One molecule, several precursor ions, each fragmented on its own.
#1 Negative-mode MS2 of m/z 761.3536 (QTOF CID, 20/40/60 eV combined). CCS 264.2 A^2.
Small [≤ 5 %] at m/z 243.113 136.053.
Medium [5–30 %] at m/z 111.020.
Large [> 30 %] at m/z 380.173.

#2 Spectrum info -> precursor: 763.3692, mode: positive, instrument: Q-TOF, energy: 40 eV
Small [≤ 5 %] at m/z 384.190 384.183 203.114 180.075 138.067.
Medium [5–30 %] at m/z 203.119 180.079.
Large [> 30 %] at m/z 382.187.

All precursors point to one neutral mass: 381.1804 from 761.3536 as [2M-H]-; 381.1810 from 763.3692 as [2M+H]+.
FORMULA: C20H23N5O3
FRAGMENTS: from the [2M+H]+ precursor, 382.187 C20H24N5O3+; 203.119 C12H15N2O+; 180.079 C13H10N+; 180.075 C8H10N3O2+
SMILES: COc1cccc(-n2nc(C)c(C3COCCN3C(=O)c3cc[nH]n3)c2C)c1
